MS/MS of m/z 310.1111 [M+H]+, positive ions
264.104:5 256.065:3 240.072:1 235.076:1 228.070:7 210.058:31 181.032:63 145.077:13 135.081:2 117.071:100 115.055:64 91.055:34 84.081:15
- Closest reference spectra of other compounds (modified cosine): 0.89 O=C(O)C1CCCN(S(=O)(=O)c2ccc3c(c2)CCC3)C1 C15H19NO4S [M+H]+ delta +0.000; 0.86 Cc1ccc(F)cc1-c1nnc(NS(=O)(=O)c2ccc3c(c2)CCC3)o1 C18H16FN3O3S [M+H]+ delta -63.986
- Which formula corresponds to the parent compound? C15H19NO4S
- formula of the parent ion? C15H20NO4S+
- Can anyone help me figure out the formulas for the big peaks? 181.032 C9H9O2S+; 117.071 C9H9+; 115.055 C9H7+
- Which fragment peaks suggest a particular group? 91.055 = benzyl/tropylium
- SMILES: O=C(O)CN(C1CCC1)S(=O)(=O)c1ccc2c(c1)CCC2
- Which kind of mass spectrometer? Bruker timsTOF Pro 2
- Which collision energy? stepped 20/40/60 eV
- CCS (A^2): 165.8
